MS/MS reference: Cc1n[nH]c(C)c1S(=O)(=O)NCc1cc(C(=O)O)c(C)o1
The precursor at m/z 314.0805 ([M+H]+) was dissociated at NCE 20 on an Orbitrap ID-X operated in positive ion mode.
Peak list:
strong (>30%): 159.0224 188.0492
medium (5-30%): 139.0392 314.0813
